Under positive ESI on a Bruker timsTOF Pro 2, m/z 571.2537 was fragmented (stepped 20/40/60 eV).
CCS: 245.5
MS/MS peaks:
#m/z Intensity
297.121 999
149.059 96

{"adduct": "[2M+Na]+", "neutral_mass": "274.1317", "formula": "C15H18N2O3", "precursor_ion": "C30H36N4NaO6+", "fragments": "297.121 C15H18N2NaO3+, 149.059 C9H9O2+", "smiles": "CCOc1ccc(C(=O)N(C)Cc2cc(C)on2)cc1"}
